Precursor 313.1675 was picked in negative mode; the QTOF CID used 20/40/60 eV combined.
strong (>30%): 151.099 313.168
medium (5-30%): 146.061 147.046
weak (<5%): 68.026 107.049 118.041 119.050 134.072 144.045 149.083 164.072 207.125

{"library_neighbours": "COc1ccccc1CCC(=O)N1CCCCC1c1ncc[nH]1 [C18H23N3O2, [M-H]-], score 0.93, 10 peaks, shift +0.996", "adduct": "[M-H]-", "neutral_mass": "314.1743", "formula": "C17H22N4O2", "rdbe": "9", "smiles": "COc1ccccc1CCC(=O)N1CCCCC1c1nc[nH]n1"}
